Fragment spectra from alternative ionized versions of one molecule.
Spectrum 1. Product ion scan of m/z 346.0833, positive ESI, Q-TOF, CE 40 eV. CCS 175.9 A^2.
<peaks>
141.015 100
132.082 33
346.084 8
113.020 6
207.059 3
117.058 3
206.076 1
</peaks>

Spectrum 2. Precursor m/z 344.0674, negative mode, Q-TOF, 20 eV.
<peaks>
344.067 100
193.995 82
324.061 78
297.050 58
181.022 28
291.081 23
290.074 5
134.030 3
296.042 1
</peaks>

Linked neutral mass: 345.0760 from 346.0833 as [M+H]+; 345.0747 from 344.0674 as [M-H]-
Q: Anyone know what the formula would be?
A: C17H13F2N3OS
Q: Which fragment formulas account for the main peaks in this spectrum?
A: from the [M-H]- precursor, 324.061 C17H11FN3OS-; 297.050 C16H10FN2OS-
Q: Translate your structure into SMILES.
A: Cc1ccc(-c2nnc(NC(=O)c3ccc(F)cc3F)s2)c(C)c1
